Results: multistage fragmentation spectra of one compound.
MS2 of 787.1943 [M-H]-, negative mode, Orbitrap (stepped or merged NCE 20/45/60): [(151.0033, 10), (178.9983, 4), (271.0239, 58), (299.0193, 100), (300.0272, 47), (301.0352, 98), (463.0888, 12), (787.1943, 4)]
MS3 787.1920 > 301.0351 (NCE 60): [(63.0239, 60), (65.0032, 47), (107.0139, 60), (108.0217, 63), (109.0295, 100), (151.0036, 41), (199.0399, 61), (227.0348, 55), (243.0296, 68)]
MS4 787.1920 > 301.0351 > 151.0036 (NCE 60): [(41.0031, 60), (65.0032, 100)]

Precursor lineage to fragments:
C33H39O22- -(C18H30O15)-> C15H9O7-
Based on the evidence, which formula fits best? C33H40O22
Anyone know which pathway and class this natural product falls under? Shikimates and Phenylpropanoids > Flavonoids
Any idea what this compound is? Quercetin 3-O-beta-D-glucose-7-O-beta-D-gentiobioside
Proposed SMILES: O=c1c(OC2OC(CO)C(O)C(O)C2O)c(-c2ccc(O)c(O)c2)oc2cc(OC3OC(COC4OC(CO)C(O)C(O)C4O)C(O)C(O)C3O)cc(O)c12
